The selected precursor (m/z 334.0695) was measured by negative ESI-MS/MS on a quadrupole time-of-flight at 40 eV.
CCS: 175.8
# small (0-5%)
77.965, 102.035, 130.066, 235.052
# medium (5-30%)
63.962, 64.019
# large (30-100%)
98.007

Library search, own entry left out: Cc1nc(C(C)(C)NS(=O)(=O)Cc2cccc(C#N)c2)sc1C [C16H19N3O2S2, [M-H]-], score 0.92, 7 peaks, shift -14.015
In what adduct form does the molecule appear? [M-H]-
Formulas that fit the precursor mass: C15H17N3O2S2 (+1.7 ppm), C14H19ClFNO3S (+2.9 ppm), C13H19FNO4PS (+3.4 ppm), C17H18ClNO2S (+6.3 ppm); 85 CHNOPSFCl formulas within 10 ppm
What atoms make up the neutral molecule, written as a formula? C15H17N3O2S2
What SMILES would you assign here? Cc1cnc(C(C)(C)NS(=O)(=O)Cc2cccc(C#N)c2)s1
